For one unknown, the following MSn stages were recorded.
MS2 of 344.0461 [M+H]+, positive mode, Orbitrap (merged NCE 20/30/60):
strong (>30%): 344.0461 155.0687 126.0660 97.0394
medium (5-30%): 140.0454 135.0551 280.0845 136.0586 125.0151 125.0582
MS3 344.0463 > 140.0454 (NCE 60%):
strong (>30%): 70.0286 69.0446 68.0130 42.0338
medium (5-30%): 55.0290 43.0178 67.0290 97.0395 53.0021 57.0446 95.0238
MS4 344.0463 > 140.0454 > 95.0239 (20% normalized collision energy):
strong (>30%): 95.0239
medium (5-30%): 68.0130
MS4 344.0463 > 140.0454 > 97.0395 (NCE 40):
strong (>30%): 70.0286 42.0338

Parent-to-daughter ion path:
C13H15ClN3O4S+ -(C8H9ClO2S)-> C5H6N3O2+ -(CH3NO)-> C4H3N2O+
C13H15ClN3O4S+ -(C8H9ClO2S)-> C5H6N3O2+ -(CHNO)-> C4H5N2O+
Formula	C13H14ClN3O4S
Name	1-(3-chlorophenyl)-N-(2,4-dimethoxypyrimidin-5-yl)methanesulfonamide
Smiles	C(c1cccc(Cl)c1)S(=O)(=O)Nc1cnc(OC)nc1OC
